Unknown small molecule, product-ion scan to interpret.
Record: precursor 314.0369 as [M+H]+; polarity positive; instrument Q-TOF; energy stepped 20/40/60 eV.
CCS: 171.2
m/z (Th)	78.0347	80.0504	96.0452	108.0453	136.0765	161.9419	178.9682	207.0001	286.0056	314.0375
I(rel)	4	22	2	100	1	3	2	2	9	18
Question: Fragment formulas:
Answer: 286.0056 C10H9ClN3O3S+, 108.0453 C6H6NO+, 80.0504 C5H6N+
Question: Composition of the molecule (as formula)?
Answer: C12H12ClN3O3S
Question: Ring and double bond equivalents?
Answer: 8
Question: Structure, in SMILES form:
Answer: CCOc1ncccc1CNC(=O)c1snc(O)c1Cl
